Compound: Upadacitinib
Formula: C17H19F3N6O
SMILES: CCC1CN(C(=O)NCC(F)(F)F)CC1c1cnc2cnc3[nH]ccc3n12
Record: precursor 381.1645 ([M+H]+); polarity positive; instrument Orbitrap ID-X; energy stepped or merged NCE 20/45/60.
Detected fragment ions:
44.0495:3 98.0963:2 159.0666:7 171.0668:9 185.0824:26 200.0935:3 213.1139:63 227.1295:12 256.1560:100 381.1649:48
